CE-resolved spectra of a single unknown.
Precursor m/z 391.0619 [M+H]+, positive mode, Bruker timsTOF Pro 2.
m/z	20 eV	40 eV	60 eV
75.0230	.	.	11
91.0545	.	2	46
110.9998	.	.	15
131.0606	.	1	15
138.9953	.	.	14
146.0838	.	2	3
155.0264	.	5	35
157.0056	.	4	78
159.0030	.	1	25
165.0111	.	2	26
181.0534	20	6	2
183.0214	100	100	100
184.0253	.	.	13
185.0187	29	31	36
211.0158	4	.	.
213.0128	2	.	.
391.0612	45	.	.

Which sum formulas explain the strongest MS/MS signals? 183.0214 C9H8ClO2+; 181.0534 C9H10ClN2+; 165.0111 C9H6ClO+; 157.0056 C7H6ClO2+; 155.0264 C8H8ClO+; 138.9953 C7H4ClO+; 131.0606 C8H7N2+; 110.9998 C6H4Cl+
Empirical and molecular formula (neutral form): C19H16Cl2N2O3
Report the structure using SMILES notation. c12cc(CC(=O)N(CC)c3ccc(C#N)c(Cl)c3)cc(Cl)c1OCCO2
